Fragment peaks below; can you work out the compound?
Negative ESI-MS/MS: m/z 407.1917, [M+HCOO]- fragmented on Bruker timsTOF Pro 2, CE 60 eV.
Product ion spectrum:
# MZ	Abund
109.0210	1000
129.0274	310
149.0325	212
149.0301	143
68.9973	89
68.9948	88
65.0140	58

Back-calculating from [M+HCOO]-, 407.1917 - 44.9982 yields a neutral mass of 362.1935 Da.
Even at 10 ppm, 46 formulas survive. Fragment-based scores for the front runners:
C16H25F3N4O2 +1.5 ppm, 100%
C19H27FN4S -1.5 ppm, 95%
C15H31N4O2PS +8.2 ppm, 100%
Tie-break: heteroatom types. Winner C16H25F3N4O2 (+1.5 ppm, RDBE 5); runner-up C15H31N4O2PS needs more element kinds.
Assign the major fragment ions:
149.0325 C5H4F3N2-, loss of C12H22N2O4
129.0274 C5H3F2N2-, loss of C12H23FN2O4
109.0210 C5H2FN2-, loss of C12H24F2N2O4
68.9948 CF3-, loss of C16H26N4O4
65.0140 C3HN2-, loss of C14H25F3N2O4
Substructures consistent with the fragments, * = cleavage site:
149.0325 *c1cnn(CC(F)(F)F)c1
68.9948 *C(F)(F)F
65.0140 *c1cnn(*)c1
Structure: CC(C)CC(CNC(=O)c1cnn(CC(F)(F)F)c1)N1CCOCC1 (C16H25F3N4O2).
